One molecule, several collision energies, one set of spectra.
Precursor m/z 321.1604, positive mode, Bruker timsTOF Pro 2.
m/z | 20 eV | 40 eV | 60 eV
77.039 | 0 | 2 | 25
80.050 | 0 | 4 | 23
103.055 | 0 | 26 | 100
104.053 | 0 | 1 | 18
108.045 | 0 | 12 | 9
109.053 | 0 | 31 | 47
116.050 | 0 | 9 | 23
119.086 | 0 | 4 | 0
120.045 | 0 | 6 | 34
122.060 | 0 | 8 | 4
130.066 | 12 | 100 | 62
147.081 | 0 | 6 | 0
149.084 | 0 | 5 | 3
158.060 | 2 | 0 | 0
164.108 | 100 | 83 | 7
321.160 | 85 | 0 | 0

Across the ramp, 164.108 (C10H14NO+) is the base peak at the low end and 103.055 (C8H7+) at the high end.
So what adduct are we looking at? [M+H]+
Product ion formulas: 164.108 C10H14NO+, 130.066 C9H8N+, 120.045 C7H6NO+, 116.050 C8H6N+, 109.053 C6H7NO+, 108.045 C6H6NO+, 103.055 C8H7+, 80.050 C5H6N+
Molecular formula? C20H20N2O2
Annotation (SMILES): CC1(C)CN(C(=O)CCc2ccc(C#N)cc2)c2ccccc2O1
